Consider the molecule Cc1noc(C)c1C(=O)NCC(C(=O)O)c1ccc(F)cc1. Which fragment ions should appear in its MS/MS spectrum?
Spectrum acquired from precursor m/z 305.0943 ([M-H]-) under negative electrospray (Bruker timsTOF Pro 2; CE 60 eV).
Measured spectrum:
minor | 76.0088, 78.0349, 95.0372
moderate | 69.0342, 79.0205, 121.0393
major | 65.9991, 81.0202, 94.0290, 96.0456
